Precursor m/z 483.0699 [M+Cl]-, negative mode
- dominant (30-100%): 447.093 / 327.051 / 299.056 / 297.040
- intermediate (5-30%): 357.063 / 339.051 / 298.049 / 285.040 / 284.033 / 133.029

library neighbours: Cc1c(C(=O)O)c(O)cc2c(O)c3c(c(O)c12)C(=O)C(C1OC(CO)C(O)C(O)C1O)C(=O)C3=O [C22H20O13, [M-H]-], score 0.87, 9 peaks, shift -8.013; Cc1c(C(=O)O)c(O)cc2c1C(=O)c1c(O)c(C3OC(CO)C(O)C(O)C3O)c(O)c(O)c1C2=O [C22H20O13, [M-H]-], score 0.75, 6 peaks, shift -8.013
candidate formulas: C21H20O11 (-0.1 ppm), C13H21ClF3N6O4P (+0.6 ppm), C24H10F2N8 (+1.9 ppm), C20H15F3N4O5 (+2.3 ppm), C13H25Cl2F3N2O7 (+3.1 ppm); 168 CHNOPSFCl formulas within 5 ppm
formula: C21H20O11
class: Flavonoids / Flavonoid glycosides
groups: phenol, alcohol, benzene ring
smiles: O=c1cc(-c2ccc(O)c(O)c2)oc2c(C3OC(CO)C(O)C(O)C3O)c(O)cc(O)c12
name: Orientin
instrument: Orbitrap ID-X
collision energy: merged NCE 15/20/60
